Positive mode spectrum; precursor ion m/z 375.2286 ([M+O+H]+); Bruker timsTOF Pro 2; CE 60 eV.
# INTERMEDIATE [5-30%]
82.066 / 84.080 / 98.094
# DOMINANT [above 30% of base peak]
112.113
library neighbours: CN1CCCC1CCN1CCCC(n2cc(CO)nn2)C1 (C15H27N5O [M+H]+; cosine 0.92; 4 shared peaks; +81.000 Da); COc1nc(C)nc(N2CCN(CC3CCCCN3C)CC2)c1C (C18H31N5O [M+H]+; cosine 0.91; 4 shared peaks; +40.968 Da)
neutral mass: 358.2256
formula: C21H30N2O3
fragments: 112.113 C7H14N+, 84.080 C5H10N+, 82.066 C5H8N+
smiles: CCN(CCOc1ccc2c(C)cc(=O)oc2c1)CC1CCCN1CC
